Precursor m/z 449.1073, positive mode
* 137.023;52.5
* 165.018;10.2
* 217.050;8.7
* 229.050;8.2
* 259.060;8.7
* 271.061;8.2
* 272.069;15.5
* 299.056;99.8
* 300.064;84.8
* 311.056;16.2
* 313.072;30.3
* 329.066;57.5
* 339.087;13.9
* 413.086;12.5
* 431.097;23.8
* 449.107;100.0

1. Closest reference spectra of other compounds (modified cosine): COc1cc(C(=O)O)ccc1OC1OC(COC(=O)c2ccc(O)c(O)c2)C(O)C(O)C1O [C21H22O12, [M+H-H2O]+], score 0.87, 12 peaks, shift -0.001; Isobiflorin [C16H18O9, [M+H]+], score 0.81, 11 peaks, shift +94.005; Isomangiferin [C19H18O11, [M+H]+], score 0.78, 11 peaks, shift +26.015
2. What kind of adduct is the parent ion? [M+H]+
3. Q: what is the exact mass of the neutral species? 448.1006
4. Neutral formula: C21H20O11
5. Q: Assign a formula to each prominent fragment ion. 431.097 C21H19O10+; 413.086 C21H17O9+; 329.066 C17H13O7+; 313.072 C17H13O6+; 311.056 C17H11O6+; 300.064 C16H12O6+; 299.056 C16H11O6+; 272.069 C15H12O5+
6. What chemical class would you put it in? Phenylpropanoids and polyketides > Flavonoids > Flavonoid glycosides
7. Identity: Orientin
8. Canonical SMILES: O=c1cc(-c2ccc(O)c(O)c2)oc2c(C3OC(CO)C(O)C(O)C3O)c(O)cc(O)c12
9. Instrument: Orbitrap ID-X
10. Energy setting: NCE 15/20/60 merged
